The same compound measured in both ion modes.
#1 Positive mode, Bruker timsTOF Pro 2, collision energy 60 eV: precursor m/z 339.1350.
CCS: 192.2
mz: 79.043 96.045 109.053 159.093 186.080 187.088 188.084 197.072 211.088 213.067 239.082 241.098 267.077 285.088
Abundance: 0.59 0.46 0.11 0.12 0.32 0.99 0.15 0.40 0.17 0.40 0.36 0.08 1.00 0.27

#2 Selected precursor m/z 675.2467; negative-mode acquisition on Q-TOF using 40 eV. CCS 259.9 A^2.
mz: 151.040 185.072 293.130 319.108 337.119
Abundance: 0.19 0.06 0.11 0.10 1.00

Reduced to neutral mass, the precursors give 338.1277 from 339.1350 as [M+H]+; 338.1270 from 675.2467 as [2M-H]-.
1. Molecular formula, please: C19H18N2O4
2. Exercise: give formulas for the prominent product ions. from the [2M-H]- precursor, 337.119 C19H17N2O4-, 319.108 C19H15N2O3-, 293.130 C18H17N2O2-, 185.072 C11H9N2O-, 151.040 C8H7O3-
3. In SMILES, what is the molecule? O=C(O)C1CC=CCC1C(=O)Nc1ccc(Oc2ccncc2)cc1
